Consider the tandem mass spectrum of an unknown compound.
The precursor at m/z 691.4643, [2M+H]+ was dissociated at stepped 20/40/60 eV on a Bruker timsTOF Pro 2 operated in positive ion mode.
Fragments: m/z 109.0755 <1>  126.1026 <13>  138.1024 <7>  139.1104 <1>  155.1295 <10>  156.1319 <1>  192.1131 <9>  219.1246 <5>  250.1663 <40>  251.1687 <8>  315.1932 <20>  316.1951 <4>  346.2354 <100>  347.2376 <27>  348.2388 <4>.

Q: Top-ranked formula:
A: C17H27N7O
Q: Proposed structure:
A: Cc1c(C2C(NCc3nnc(C(C)C)n3C)CC(=O)N2C)cnn1C
